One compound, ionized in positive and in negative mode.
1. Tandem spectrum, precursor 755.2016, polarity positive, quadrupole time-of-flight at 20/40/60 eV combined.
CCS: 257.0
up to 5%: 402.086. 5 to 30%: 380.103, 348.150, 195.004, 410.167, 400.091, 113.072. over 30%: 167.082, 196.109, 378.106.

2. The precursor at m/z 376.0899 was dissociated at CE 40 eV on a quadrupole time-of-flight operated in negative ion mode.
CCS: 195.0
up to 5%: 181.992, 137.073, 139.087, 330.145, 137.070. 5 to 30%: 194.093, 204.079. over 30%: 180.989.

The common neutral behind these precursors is 377.0972 from 755.2016 as [2M+H]+, 377.0972 from 376.0899 as [M-H]-.
Question: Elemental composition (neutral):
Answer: C18H20ClN3O2S
Question: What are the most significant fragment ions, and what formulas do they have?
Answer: from the [2M+H]+ precursor, 196.109 C9H14N3O2+, 167.082 C8H11N2O2+, 113.072 C5H9N2O+
Question: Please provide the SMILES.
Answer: Cc1c(CNC(=O)N2CCC3(CNC(=O)C3)C2)sc2ccc(Cl)cc12
